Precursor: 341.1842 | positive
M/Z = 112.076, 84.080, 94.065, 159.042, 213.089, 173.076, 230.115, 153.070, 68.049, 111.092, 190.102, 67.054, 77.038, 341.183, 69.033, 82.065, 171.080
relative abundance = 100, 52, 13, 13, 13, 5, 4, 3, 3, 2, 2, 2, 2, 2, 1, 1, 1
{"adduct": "[M+H]+", "formula": "C18H23F3N2O", "precursor_ion": "C18H24F3N2O+", "fragments": "112.076 C6H10NO+; 94.065 C6H8N+; 84.080 C5H10N+", "diagnostic_ions": "84.080 = tetrahydropyridinium (piperidine type)", "smiles": "FC(F)(F)c1ccccc1C1CCCC1NC(=O)C1CCNCC1", "instrument": "Bruker timsTOF Pro 2", "collision_energy": "40 eV", "ccs": "176.9"}
